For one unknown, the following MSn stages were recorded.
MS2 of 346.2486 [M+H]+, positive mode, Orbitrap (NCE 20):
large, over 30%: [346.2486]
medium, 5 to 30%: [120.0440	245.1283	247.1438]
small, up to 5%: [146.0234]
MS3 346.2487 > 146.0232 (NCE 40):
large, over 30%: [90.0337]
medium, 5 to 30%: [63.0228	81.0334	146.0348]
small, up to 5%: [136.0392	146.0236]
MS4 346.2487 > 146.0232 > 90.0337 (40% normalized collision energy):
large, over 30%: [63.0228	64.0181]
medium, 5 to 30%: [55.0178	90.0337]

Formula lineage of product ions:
C20H32N3O2+ -(C12H28N2)-> C8H4NO2+ -(C2O2)-> C6H4N+
Q: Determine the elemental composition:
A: C20H31N3O2
Q: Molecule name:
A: 4-{[(cyclohexylamino)carbonyl]amino}-N,N-dipropylbenzamide
Q: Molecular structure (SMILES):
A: CCCN(CCC)C(=O)c1ccc(NC(=O)NC2CCCCC2)cc1
